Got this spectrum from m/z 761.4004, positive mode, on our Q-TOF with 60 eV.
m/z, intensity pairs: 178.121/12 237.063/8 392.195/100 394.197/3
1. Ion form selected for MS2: [2M+Na]+
2. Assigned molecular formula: C21H27N3O3
3. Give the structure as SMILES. Cn1c(=O)c(CNC(=O)N2CC(C)(C)C2C2CCCO2)cc2ccccc21
